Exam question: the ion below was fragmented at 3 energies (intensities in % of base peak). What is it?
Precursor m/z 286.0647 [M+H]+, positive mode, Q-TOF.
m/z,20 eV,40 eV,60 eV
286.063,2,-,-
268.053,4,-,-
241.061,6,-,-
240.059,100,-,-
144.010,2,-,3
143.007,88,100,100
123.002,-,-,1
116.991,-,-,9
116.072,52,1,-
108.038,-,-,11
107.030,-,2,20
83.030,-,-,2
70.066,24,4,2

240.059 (C12H12ClFNO+) rules the low-energy spectrum, and 143.007 (C7H5ClF+) rules the high-energy one.
1. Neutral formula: C13H13ClFNO3
2. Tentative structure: O=C(Cc1c(F)cccc1Cl)NC1(C(=O)O)CCC1
